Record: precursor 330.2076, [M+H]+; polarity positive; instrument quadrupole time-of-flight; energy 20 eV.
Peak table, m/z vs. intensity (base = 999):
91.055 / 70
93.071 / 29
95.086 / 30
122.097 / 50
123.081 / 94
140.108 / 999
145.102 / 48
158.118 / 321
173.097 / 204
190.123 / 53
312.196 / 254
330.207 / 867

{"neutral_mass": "329.1991", "precursor_ion": "C20H28NO3+", "fragments": "312.196 C20H26NO2+, 173.097 C12H13O+, 158.118 C8H16NO2+, 140.108 C8H14NO+, 123.081 C8H11O+", "neutral_losses": "H2O (water) to 312.196", "diagnostic_ions": "91.055 = benzyl/tropylium", "formula": "C20H27NO3", "rdbe": "8", "groups": "amide; alcohol; benzene ring", "smiles": "O=C(CC1CC(c2ccccc2)C1)NC1CC(O)C12CCOCC2", "name": "N-[(1R,3R)-3-hydroxy-7-oxaspiro[3.5]nonan-1-yl]-2-(3-phenylcyclobutyl)acetamide"}
